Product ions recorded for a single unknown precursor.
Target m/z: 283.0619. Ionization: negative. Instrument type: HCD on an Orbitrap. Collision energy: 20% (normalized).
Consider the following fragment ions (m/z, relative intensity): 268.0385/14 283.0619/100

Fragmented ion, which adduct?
[M-H]-
Which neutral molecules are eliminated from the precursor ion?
CH3 (a methyl radical) to 268.0385
Based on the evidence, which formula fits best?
C16H12O5
What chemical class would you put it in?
Phenylpropanoids and polyketides / Isoflavonoids
Structure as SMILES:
c1(O)ccc2c(=O)c(-c3ccc(O)c(OC)c3)coc2c1
Compound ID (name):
3'-Methoxydaidzein
Which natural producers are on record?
Dalbergia odorifera, Tephrosia purpurea, Tephrosia pumila and others
